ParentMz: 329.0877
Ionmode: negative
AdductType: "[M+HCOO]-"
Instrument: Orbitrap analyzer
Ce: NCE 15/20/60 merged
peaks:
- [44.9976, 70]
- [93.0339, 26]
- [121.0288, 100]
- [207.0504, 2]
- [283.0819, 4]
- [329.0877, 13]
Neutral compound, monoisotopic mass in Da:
284.0896
Annotated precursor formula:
C14H17O9-
Q: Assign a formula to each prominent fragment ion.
283.0819 C13H15O7-; 121.0288 C7H5O2-; 93.0339 C6H5O-; 44.9976 CHO2-
Fragment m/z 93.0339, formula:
C6H5O-
Which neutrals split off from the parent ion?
CH2O2 (formic acid from the adduct) to 283.0819
Provide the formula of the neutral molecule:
C13H16O7
Number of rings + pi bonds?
6
What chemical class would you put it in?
Organic oxygen compounds / Organooxygen compounds
What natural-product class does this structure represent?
Shikimates and Phenylpropanoids / Phenolic acids (C6-C1)
Does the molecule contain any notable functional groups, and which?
aldehyde; alcohol; glycoside; benzene ring
Proposed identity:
Helicin
Enter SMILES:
O=Cc1ccccc1OC1OC(CO)C(O)C(O)C1O
Anyone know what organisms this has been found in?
Crepis foetida
